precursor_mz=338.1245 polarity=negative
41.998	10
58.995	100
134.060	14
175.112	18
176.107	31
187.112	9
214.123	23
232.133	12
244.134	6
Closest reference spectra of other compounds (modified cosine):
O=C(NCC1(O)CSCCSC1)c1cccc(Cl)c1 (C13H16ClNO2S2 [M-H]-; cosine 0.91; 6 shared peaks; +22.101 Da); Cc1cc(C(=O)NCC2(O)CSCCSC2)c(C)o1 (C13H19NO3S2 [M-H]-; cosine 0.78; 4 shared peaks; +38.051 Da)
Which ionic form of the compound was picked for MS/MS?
[M-H]-
Give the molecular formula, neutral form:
C17H25NO2S2
Can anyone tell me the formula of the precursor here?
C17H24NO2S2-
What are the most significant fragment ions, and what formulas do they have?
214.123 C14H16NO-; 176.107 C11H14NO-; 175.112 C12H15O-; 134.060 C8H8NO-; 58.995 C2H3S-
Peaks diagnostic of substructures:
41.998 = cyanate
Q: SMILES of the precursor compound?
CC(C)(C)c1ccc(C(=O)NCC2(O)CSCCSC2)cc1
Instrument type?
Orbitrap ID-X
Energy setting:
NCE 60%
